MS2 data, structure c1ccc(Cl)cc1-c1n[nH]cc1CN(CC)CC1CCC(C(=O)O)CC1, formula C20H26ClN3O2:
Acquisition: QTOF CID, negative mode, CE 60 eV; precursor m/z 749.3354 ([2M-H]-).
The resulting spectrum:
Mz:374.1634; height:999
Mz:196.1343; height:244
Mz:168.1030; height:240
Mz:184.1337; height:146
Mz:190.0308; height:68
Ion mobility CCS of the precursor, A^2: 278.9
